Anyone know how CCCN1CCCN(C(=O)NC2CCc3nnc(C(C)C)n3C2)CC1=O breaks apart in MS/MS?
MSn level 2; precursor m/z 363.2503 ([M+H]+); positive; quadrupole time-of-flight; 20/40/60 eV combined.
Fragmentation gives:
Peak | m/z | Relative intensity % | Ion
--- | --- | --- | ---
1 | 125.096 | 3 | C8H13O+
2 | 155.119 | 5 | C8H15N2O+
3 | 164.119 | 7 | C9H14N3+
4 | 191.094 | 4 | C9H11N4O+
5 | 192.101 | 3 | 
6 | 207.125 | 73 | C10H15N4O+
7 | 363.252 | 100 | C18H31N6O2+
CCS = 183.3
